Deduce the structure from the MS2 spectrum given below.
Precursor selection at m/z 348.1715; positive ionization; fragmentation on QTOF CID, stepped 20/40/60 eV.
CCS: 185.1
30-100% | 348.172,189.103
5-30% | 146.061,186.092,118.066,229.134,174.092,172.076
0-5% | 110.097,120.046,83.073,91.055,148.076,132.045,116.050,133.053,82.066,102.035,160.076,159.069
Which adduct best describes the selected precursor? [M+H]+
Which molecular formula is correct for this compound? C21H21N3O2
What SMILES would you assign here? N#Cc1cccc(OCCN2CCCC(c3nc4ccccc4o3)C2)c1
Compound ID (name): 3-{2-[3-(1,3-benzoxazol-2-yl)piperidin-1-yl]ethoxy}benzonitrile
